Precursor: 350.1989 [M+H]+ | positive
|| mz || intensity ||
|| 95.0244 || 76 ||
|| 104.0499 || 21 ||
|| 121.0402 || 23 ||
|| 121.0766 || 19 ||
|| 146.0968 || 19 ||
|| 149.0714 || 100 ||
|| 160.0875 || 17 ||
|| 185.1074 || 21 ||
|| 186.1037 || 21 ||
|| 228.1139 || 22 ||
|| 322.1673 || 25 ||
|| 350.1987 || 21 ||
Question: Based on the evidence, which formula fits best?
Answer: C20H23N5O
Question: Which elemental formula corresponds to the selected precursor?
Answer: C20H24N5O+
Question: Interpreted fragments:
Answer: 322.1673 C18H20N5O+; 149.0714 C8H9N2O+; 95.0244 C4H3N2O+
Question: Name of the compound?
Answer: 1-cyclobutyl-N-[1-phenyl-5-(propan-2-yl)-1H-pyrazol-4-yl]-1H-pyrazole-5-carboxamide
Question: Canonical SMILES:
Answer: CC(C)c1c(NC(=O)c2ccnn2C2CCC2)cnn1-c1ccccc1
Question: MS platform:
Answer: Bruker timsTOF Pro 2
Question: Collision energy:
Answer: 40 eV
Question: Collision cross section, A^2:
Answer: 193.6
